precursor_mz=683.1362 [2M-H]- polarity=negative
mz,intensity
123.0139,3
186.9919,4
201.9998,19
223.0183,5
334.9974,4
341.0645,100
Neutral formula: C14H18N2O4S2
SMILES: CSc1ccc(S(=O)(=O)N2CC3(CC(O)CNC3=O)C2)cc1
Which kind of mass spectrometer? Bruker timsTOF Pro 2
Energy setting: 20/40/60 eV combined
